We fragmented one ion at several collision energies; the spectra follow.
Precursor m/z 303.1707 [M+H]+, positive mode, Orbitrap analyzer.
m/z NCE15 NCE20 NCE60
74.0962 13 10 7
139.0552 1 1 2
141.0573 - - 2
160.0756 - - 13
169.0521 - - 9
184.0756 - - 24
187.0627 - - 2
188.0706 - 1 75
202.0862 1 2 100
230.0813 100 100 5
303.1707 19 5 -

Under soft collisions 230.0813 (C13H12NO3+) leads; under hard collisions 202.0862 (C12H12NO2+) leads.
Identify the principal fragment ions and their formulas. 230.0813 C13H12NO3+, 202.0862 C12H12NO2+, 188.0706 C11H10NO2+, 184.0756 C12H10NO+, 160.0756 C10H10NO+, 74.0962 C4H12N+. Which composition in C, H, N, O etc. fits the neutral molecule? C17H22N2O3. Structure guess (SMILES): CCCN(C)C(=O)CCc1cc2cc(OC)ccc2[nH]c1=O. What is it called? 3-(2-hydroxy-6-methoxyquinolin-3-yl)-N-methyl-N-propylpropanamide.
